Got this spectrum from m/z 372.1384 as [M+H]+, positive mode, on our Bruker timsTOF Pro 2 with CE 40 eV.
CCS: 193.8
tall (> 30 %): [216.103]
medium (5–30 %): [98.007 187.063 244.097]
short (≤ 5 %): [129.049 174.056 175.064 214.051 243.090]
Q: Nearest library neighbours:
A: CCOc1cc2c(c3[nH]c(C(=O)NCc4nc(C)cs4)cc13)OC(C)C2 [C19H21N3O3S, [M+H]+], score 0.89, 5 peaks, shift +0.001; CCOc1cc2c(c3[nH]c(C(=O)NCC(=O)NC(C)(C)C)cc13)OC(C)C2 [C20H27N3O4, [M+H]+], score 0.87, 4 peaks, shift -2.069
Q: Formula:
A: C19H21N3O3S
Q: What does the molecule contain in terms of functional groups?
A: amide; benzene ring; indole; thiazole
Q: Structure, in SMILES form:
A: c1(OCC)cc2c(c3[nH]c(C(=O)N(C)Cc4cscn4)cc13)OC(C)C2
